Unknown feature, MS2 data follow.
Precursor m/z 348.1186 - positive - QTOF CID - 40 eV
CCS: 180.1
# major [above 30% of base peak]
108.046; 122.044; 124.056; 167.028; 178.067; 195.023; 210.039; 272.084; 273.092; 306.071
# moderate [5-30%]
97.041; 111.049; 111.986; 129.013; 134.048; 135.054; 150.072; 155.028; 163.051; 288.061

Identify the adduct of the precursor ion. [M+H]+. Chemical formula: C17H18FN3O2S. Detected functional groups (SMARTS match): lactam, thioether, benzene ring, pyrimidine, aryl fluoride. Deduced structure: CC(C)n1ccc(=O)nc1SC1CCN(c2ccccc2F)C1=O. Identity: 2-{[1-(2-fluorophenyl)-2-oxopyrrolidin-3-yl]sulfanyl}-1-(propan-2-yl)-1,4-dihydropyrimidin-4-one.
